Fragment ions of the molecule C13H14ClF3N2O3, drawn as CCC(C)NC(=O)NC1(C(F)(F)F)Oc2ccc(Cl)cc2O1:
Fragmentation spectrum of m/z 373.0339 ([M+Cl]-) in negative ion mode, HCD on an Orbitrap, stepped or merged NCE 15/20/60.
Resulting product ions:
# >30%
142.990
# 5-30%
337.055; 178.947
